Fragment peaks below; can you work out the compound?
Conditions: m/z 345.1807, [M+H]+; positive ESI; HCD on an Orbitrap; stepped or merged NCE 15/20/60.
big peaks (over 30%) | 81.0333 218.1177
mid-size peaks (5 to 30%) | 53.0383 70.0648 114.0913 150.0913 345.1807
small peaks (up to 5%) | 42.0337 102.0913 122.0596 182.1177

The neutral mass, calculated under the [M+H]+ assumption, is 345.1807 - 1.0073 = 344.1734 Da.
At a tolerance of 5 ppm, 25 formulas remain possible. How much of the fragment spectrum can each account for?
C19H24N2O4 -0.5 ppm, 100%
C13H25N6O3P +2.5 ppm, 100%
C12H24N8O2S -2.5 ppm, 100%
C12H21FN8O3 +3.9 ppm, 100%
Result: C19H24N2O4 (-0.5 ppm, RDBE 9). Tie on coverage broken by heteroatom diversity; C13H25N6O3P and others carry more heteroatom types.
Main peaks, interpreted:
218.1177 C13H16NO2+, loss of C6H9NO2
150.0913 C9H12NO+, loss of C10H13NO3
114.0913 C6H12NO+, loss of C13H13NO3
102.0913 C5H12NO+, loss of C14H13NO3
81.0333 C5H5O+, loss of C14H20N2O3
70.0648 C4H8N+, loss of C15H17NO4
53.0383 C4H5+, loss of C15H20N2O4
Q: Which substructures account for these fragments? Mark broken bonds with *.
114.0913 *CN(*)C1CCOCC1
102.0913 *N(*)C1CCOCC1
81.0333 *Cc1ccco1
Candidate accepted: CCOc1ccccc1NC(=O)N(Cc1ccco1)C1CCOCC1, C19H24N2O4.
Remember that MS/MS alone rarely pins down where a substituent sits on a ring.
